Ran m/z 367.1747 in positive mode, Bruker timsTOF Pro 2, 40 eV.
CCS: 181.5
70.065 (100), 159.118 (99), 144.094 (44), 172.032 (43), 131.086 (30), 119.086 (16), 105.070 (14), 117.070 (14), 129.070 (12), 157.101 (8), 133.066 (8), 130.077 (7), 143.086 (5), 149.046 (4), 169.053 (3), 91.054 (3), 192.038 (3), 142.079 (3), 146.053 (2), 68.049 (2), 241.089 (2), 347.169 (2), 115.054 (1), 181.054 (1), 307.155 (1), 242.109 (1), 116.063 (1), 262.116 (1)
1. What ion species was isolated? [M+H]+
2. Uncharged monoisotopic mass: 366.1667
3. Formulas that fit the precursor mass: C13H19FN10O2 (-0.6 ppm), C18H21F3N4O (+1.9 ppm), C21H20F2N4 (+5.0 ppm); 70 CHNOPSFCl formulas within 10 ppm
4. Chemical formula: C18H21F3N4O
5. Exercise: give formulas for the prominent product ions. 172.032 C6H4F2N3O+, 131.086 C10H11+, 70.065 C4H8N+
6. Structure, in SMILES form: Cc1cccc(C2CCCN2C(=O)Nc2cn(C)nc2C(F)(F)F)c1C
